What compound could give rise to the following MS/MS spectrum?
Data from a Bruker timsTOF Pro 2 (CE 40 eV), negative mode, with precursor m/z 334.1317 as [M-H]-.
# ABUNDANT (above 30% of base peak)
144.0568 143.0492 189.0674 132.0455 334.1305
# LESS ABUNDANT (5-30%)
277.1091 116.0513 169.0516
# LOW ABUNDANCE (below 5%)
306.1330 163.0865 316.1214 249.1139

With [M-H]- as the ion type, we get M = 334.1317 + 1.0073 = 335.1390.
Mass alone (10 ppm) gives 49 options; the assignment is C18H17N5O2, error +2.2 ppm, RDBE 13.
The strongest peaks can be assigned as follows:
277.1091 C16H13N4O-, loss of C2H3NO
189.0674 C10H9N2O2-, loss of C8H7N3
169.0516 C9H5N4-, loss of C9H11NO2
163.0865 C9H11N2O-, loss of C9H5N3O
144.0568 C8H6N3-, loss of C10H10N2O2
132.0455 C8H6NO-, loss of C10H10N4O
116.0513 C8H6N-, loss of C10H10N4O2
So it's CNC(=O)c1ccc(C)c(NC(=O)c2ccc(-c3ncn[nH]3)cc2)c1, which fits C18H17N5O2.
